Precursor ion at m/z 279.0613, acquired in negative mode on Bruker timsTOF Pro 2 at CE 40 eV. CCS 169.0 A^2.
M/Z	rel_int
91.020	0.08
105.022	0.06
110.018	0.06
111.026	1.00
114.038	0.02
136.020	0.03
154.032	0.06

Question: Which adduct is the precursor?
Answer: [M-H]-
Question: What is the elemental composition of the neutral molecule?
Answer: C13H13FN2O2S
Question: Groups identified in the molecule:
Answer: amide; phenol; benzene ring; thiazole; aryl fluoride
Question: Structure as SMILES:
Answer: Cc1nc(CNC(=O)c2ccc(O)cc2F)c(C)s1
